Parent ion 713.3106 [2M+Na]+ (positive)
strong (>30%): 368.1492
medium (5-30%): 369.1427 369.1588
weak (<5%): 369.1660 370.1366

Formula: C17H20FN5O2
Fragments: 368.1492 C17H20FN5NaO2+
Instrument: Bruker timsTOF Pro 2
Collision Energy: 40 eV
Ccs: 266.9
